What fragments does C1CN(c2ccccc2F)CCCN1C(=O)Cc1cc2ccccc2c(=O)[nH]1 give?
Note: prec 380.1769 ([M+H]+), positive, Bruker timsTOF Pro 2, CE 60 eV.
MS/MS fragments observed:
- large (above 30% of base peak): 158.061 / 131.050
- medium (5-30%): 152.088 / 138.072 / 130.066 / 124.056 / 103.055 / 77.039
- small (below 5%): 186.056 / 167.099 / 115.055
